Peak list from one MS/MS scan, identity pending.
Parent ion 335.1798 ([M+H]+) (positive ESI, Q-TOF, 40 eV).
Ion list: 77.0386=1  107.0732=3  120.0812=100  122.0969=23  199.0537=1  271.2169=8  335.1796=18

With [M+H]+ as the ion type, we get M = 335.1798 - 1.0073 = 334.1725.
Formula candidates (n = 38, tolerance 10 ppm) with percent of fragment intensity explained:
C15H27FN2O3S -0.4 ppm, 100%
C11H26N8S2 +1.0 ppm, 94%
C18H26N2O2S +3.1 ppm, 100%
Coverage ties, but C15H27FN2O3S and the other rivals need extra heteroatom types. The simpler C18H26N2O2S is right (+3.1 ppm; RDBE 7).
Working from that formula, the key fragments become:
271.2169 C18H27N2+, loss of sulfur dioxide (O2S)
122.0969 C8H12N+, loss of C10H15NO2S
120.0812 C8H10N+, loss of C10H17NO2S
107.0732 C7H9N+, loss of C11H18NO2S
Pretty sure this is c1cc(C)nc(C)c1CN1C2CC3CCC2(CS1(=O)=O)C3(C)C - formula checks out as C18H26N2O2S.
